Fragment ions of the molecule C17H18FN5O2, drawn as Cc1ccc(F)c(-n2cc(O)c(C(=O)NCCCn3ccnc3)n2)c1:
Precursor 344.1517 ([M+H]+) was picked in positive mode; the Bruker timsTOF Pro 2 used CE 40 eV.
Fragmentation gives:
**≤ 5 %** 136.056
**5–30 %** 218.073 [C11H9FN3O+]; 276.115 [C14H15FN3O2+]
**> 30 %** 219.057 [C11H8FN2O2+]
Collision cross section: 184.5
